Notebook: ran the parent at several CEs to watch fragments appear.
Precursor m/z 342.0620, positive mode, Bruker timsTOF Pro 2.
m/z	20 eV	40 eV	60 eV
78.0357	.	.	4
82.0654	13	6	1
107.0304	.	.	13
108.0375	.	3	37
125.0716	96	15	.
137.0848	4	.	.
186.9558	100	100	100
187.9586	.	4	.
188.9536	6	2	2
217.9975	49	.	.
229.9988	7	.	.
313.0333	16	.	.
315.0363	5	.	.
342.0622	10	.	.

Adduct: [M+H]+
Formula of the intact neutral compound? C14H17BrFN3O
Identify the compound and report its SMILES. CN(Cc1ccc(F)cc1Br)C(=O)NC1C2CNCC21
